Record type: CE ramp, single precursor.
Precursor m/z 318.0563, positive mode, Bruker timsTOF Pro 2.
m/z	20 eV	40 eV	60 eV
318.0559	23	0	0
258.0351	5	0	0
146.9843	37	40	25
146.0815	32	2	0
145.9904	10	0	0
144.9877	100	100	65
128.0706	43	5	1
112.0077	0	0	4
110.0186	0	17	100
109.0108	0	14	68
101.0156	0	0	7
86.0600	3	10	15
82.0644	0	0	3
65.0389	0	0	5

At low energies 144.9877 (C6H6ClS+) dominates the spectrum; 110.0186 (C6H6S+) does so at high energies.
Adduct: [M+H]+
Fragments: 146.0815 C6H12NO3+; 144.9877 C6H6ClS+; 128.0706 C6H10NO2+; 110.0186 C6H6S+; 109.0108 C6H5S+; 86.0600 C4H8NO+
Formula: C13H16ClNO4S
Smiles: CC(C(=O)N1CCOC(CC(=O)O)C1)c1ccc(Cl)s1
